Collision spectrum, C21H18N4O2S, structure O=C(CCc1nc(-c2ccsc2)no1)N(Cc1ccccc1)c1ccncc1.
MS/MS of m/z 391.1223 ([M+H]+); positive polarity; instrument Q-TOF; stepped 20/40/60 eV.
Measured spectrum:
above 30% of base peak | 91.0548 / 391.1223
5-30% | 185.1083 / 186.0941 / 296.0857
below 5% | 96.0450 / 179.0286
Ion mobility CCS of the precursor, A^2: 190.0
